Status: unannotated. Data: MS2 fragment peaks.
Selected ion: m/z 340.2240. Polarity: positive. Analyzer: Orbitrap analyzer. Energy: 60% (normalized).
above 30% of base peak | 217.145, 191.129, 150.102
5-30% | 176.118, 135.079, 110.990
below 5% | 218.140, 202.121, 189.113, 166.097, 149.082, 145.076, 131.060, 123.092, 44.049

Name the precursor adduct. [M+H]+
Formula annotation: C18H25N7
What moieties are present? aniline nitrogen; piperazine; pyrrolidine; pyrimidine
Propose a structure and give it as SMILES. CCc1cc(N2CCN(c3nccc(N4CCCC4)n3)CC2)ncn1
